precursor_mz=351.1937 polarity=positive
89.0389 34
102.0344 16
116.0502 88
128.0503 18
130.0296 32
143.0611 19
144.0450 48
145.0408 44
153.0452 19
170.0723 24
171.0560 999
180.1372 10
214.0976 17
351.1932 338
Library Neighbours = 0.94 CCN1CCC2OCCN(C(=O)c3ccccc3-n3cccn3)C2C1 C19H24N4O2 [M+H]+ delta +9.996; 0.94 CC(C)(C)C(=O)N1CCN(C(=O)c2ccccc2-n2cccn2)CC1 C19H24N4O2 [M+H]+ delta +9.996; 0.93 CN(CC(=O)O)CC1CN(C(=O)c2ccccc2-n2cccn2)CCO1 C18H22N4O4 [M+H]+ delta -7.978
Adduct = [M+H]+
Candidate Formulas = C18H35ClS2 (-1.3 ppm), C11H24ClFN10 (+1.8 ppm), C19H22N6O (+2.6 ppm), C15H27FN2O6 (+3.2 ppm); 40 CHNOPSFCl formulas within 10 ppm
Formula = C19H22N6O
Precursor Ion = C19H23N6O+
Fragments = 171.0560 C10H7N2O+, 144.0450 C9H6NO+, 116.0502 C8H6N+
Smiles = CC(C)c1nnc2n1CCN(C(=O)c1ccccc1-n1cccn1)C2C
Instrument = Bruker timsTOF Pro 2
Collision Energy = 20/40/60 eV combined
Ccs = 178.6
